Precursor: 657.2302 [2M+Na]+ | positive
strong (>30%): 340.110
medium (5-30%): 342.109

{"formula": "C16H19N3O2S", "instrument": "Bruker timsTOF Pro 2", "collision_energy": "stepped 20/40/60 eV", "ccs": "255.1"}
